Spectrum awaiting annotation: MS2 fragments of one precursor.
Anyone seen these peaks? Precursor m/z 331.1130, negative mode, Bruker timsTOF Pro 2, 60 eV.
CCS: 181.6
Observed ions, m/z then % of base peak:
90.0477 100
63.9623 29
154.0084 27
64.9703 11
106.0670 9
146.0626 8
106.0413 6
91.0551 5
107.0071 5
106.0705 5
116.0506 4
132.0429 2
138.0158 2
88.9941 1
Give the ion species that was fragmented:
[M-H]-
What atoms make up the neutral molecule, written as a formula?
C17H20N2O3S
Inferred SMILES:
CCNS(=O)(=O)c1ccc(CC(=O)Nc2ccccc2C)cc1
Compound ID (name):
2-[4-(ethylsulfamoyl)phenyl]-N-(2-methylphenyl)acetamide
